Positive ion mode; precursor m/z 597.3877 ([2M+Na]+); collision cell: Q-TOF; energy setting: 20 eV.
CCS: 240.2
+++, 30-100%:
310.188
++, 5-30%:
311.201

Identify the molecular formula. C17H25N3O.
